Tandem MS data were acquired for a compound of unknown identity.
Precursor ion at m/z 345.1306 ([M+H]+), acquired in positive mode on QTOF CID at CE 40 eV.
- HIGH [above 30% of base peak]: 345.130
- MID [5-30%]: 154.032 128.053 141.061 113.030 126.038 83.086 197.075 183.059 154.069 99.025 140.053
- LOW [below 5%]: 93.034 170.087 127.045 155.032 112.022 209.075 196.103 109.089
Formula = C15H24N2O3S2
Smiles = CC(C)c1ncsc1C(=O)N1CCS(=O)(=O)CC1C(C)(C)C
